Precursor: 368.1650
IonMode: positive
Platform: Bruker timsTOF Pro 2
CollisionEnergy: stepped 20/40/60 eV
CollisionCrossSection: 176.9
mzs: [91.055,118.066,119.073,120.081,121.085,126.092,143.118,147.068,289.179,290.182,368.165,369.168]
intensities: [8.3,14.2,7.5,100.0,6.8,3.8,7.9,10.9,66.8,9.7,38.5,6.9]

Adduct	[M+H]+
Formula	C17H25N3O4S
Smiles	CC(=O)N1CCC(NC(=O)CN(c2ccccc2C)S(C)(=O)=O)CC1
